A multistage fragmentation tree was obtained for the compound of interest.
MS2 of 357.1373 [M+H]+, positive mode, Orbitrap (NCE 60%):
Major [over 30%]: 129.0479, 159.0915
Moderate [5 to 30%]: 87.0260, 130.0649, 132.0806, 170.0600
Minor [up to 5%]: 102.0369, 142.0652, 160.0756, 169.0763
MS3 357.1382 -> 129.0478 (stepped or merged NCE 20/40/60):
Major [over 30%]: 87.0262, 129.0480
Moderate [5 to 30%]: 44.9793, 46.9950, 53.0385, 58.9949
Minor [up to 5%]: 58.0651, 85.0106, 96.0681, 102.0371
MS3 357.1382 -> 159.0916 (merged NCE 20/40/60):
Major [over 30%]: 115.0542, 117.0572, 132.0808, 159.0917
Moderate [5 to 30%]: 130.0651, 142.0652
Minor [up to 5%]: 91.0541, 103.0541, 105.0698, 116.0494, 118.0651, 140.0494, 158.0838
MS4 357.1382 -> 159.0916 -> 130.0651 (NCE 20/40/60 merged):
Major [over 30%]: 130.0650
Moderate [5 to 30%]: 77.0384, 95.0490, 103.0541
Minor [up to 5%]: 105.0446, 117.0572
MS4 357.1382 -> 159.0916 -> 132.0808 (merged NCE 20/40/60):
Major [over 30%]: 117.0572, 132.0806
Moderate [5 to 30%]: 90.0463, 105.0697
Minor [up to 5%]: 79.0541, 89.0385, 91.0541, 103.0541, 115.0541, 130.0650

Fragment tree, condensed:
C18H21N4O2S+ -(C13H12N2O2)-> C5H9N2S+
C18H21N4O2S+ -(C8H10N2O2S)-> C10H11N2+ -(CH3N)-> C9H8N+
C18H21N4O2S+ -(C8H10N2O2S)-> C10H11N2+ -(CHN)-> C9H10N+
Which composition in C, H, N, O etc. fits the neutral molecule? C18H20N4O2S. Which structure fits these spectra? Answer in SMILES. CC(=O)NC(Cc1c[nH]c2ccccc12)C(=O)Nc1nc(C)c(C)s1.
